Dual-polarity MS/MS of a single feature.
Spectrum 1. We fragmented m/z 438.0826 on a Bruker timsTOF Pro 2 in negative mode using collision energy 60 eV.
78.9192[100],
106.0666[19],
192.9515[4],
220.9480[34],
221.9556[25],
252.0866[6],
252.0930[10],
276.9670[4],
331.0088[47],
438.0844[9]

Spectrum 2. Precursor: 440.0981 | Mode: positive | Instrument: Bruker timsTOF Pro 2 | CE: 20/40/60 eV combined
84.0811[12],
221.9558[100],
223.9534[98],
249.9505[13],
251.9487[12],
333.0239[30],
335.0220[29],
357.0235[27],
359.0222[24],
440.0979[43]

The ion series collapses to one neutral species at 439.0899 from 438.0826 as [M-H]-; 439.0908 from 440.0981 as [M+H]+.
formula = C22H22BrN3O2
fragments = from the [M-H]- precursor, 331.0088 C15H12BrN2O2-, 221.9556 C9H5BrNO-, 220.9480 C9H4BrNO-, 106.0666 C7H8N-, 78.9192 Br-
name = 6-bromo-2-{4-[(3-methylphenyl)amino]piperidine-1-carbonyl}-1,4-dihydroquinolin-4-one
smiles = Cc1cccc(NC2CCN(C(=O)c3cc(=O)c4cc(Br)ccc4[nH]3)CC2)c1
